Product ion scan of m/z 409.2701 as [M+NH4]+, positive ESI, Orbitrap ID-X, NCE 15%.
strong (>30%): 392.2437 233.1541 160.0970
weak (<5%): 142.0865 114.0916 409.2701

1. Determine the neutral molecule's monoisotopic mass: 391.2359
2. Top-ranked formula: C22H33NO5
3. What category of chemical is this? Naphthofurans
4. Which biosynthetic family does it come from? Terpenoids > Sesquiterpenoids
5. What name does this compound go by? Purpuride
6. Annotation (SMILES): CC(=O)NC(C(=O)OC1CCC(C)(C)C2CCC3=C(COC3=O)C12C)C(C)C
